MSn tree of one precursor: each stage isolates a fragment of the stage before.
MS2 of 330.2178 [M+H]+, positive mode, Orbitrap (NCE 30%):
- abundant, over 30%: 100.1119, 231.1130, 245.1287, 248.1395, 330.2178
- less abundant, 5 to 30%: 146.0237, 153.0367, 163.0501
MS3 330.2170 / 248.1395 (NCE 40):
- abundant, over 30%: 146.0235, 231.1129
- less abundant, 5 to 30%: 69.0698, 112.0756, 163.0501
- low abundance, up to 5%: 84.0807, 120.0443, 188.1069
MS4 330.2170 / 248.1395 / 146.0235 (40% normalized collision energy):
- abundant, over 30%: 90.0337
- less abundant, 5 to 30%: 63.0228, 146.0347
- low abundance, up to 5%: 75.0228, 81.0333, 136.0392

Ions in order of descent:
C19H28N3O2+, minus C6H10 gives C13H18N3O2+, minus C5H14N2 gives C8H4NO2+
Q: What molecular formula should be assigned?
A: C19H27N3O2
Q: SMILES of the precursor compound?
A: O=C(Nc1cccc(C(=O)N2CCCCC2)c1)NC1CCCCC1
